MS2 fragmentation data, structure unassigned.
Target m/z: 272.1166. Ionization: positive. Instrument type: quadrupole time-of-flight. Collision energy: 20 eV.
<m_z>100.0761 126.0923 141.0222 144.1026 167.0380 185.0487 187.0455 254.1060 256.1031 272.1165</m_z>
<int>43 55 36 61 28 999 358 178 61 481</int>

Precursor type [M+H]+; M(neutral) = 272.1166 - 1.0073 = 271.1093 Da.
formula_candidates=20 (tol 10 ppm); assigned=C12H18ClN3O2; error=+2.1 ppm; rdbe=5
Product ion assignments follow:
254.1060 C12H17ClN3O+, loss of water (H2O)
185.0487 C8H10ClN2O+, loss of morpholine (C4H9NO)
144.1026 C7H14NO2+, loss of C5H5ClN2
141.0222 C6H6ClN2+, loss of C6H13NO2
126.0923 C7H12NO+, loss of C5H7ClN2O
100.0761 C5H10NO+, loss of C7H9ClN2O; methylene-morpholinium
Pieces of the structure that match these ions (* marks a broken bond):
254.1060 *C(CNc1ccc(Cl)cn1)CN1CCOCC1
185.0487 *CC(O)CNc1ccc(Cl)cn1
144.1026 *CC(O)CN1CCOCC1
141.0222 *CNc1ccc(Cl)cn1
Pretty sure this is C(Nc1ccc(Cl)cn1)C(O)CN1CCOCC1 - formula checks out as C12H18ClN3O2.
